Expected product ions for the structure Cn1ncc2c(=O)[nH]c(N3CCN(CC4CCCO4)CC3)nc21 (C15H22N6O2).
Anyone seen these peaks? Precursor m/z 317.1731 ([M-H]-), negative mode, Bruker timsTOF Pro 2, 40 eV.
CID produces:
STRONG (30-100%): 190.0741 [C8H8N5O-]	317.1733 [C15H21N6O2-]
MEDIUM (5-30%): 176.0570 [C7H6N5O-]	178.0725 [C7H8N5O-]	188.0598	204.0873 [C9H10N5O-]
WEAK (0-5%): 148.0542	175.0633 [C8H7N4O-]
